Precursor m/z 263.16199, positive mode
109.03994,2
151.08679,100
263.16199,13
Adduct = [M+H]+
Neutral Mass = 262.1542
Formula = C12H18N6O
Fragments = 151.08679 C8H11N2O+
Smiles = Cc1c(C(=O)N(C)Cc2ncn[nH]2)cnn1C(C)C
Instrument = Orbitrap ID-X
Collision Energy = NCE 15%
